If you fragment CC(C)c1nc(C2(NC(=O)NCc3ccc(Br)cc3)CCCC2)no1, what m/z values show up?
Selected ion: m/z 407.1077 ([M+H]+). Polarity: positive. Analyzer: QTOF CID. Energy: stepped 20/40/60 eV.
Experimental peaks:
add_peak(179.1183, 100)
add_peak(196.1446, 52)
add_peak(168.9654, 47)
add_peak(84.0818, 25)
add_peak(109.0769, 22)
add_peak(185.9920, 5)
add_peak(407.1077, 3)
